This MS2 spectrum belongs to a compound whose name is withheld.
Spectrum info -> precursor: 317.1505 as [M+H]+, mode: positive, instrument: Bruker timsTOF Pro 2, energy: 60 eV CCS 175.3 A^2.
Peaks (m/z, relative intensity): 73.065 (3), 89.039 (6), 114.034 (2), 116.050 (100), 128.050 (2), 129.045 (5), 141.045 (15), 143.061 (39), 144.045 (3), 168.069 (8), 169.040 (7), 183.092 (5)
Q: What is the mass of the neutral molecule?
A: 316.1423
Q: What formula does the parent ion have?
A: C17H21N2O4+
Q: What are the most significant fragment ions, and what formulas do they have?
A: 183.092 C12H11N2+, 169.040 C10H5N2O+, 168.069 C11H8N2+, 143.061 C9H7N2+, 141.045 C9H5N2+, 73.065 C4H9O+
Q: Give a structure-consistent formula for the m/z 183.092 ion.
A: C12H11N2+
Q: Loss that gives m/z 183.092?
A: C5H10O4
Q: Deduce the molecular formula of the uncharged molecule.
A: C17H20N2O4
Q: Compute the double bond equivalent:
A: 9
Q: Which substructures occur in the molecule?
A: ester; amide; methoxy; benzene ring; pyridine
Q: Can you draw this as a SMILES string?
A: CCOC(=O)c1cc(NC(=O)C(CC)OC)c2ccccc2n1
Q: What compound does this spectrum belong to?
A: ethyl 4-(2-methoxybutanamido)quinoline-2-carboxylate
